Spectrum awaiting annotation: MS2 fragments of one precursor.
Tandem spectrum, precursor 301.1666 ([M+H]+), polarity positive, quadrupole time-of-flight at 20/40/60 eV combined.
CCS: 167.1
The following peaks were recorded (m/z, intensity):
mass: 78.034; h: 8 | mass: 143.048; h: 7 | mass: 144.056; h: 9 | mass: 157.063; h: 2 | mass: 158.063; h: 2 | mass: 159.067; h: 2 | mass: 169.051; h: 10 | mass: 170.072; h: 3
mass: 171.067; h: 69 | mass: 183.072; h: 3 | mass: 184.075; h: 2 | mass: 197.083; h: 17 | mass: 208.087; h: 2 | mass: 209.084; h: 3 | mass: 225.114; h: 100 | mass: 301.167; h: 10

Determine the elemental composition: C16H20N4O2. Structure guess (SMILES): c1ccn2c(C#N)c(N3CCC(OCCCO)CC3)nc2c1.
